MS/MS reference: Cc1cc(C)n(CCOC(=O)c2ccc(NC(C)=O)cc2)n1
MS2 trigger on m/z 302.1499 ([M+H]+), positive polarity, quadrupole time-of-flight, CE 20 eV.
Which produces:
| Ion m/z | Rel. Int. | label |
| :--- | :--- | :--- |
| 120.0450 | 0.09 | C7H6NO+ |
| 121.0298 | 0.03 | C7H5O2+ |
| 162.0560 | 1.00 | C9H8NO2+ |
| 206.0812 | 0.10 | C11H12NO3+ |
| 206.0850 | 0.03 |  |
| 302.1521 | 0.06 | C16H20N3O3+ |
